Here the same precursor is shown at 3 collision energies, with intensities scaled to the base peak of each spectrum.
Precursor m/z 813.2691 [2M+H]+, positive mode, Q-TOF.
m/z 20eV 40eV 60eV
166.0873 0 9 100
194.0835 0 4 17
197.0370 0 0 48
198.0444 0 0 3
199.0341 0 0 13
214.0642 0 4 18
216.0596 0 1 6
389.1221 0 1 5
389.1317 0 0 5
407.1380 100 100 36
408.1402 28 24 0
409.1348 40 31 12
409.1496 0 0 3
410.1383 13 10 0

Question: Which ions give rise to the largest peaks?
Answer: 197.0370 C10H10ClO2+; 166.0873 C9H12NO2+
Question: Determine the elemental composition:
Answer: C20H23ClN2O5
Question: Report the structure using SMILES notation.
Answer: O=C(CN1C(=O)C2CCCCC2C1=O)NCCc1cc(Cl)c2c(c1)OCCO2
